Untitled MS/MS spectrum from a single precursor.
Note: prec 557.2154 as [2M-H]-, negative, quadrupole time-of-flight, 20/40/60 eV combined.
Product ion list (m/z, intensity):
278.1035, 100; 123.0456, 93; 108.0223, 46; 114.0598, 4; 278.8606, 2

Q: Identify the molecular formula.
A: C14H17NO5
Q: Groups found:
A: carboxylic acid, amide, methoxy, benzene ring, pyrrolidine
Q: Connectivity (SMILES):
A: COc1ccccc1OCC(=O)N1CCCC1C(=O)O
